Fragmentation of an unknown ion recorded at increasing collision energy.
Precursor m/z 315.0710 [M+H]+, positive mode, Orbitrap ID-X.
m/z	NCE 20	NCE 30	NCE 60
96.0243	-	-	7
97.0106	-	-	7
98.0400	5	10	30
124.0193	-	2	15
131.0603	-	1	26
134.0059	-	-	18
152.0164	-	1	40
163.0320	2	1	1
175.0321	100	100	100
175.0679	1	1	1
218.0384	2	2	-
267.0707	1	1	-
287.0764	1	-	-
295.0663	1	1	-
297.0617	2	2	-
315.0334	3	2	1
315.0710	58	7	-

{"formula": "C15H11FN4OS", "smiles": "O=C(NCc1nccnc1-c1cccs1)c1ccncc1F"}
